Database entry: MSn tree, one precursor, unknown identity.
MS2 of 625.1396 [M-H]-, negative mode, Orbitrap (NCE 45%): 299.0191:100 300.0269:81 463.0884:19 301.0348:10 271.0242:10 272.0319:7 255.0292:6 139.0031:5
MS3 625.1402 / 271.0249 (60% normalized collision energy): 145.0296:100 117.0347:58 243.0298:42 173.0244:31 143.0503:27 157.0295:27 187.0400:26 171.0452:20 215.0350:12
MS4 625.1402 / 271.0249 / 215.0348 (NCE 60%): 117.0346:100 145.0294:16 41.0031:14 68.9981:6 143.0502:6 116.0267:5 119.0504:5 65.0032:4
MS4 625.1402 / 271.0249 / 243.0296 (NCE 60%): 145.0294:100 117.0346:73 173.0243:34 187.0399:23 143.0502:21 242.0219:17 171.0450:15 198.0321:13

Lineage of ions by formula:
C27H29O17-, minus C13H22O11 gives C14H7O6-, minus C2O2 gives C12H7O4-
C27H29O17-, minus C13H22O11 gives C14H7O6-, minus CO gives C13H7O5-
Chemical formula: C27H30O17
Natural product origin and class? Shikimates and Phenylpropanoids / Flavonoids
Proposed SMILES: O=c1c(OC2OC(CO)C(O)C(O)C2O)c(-c2ccc(O)cc2)oc2c(OC3OC(CO)C(O)C(O)C3O)c(O)cc(O)c12
Identified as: Linocinamarin
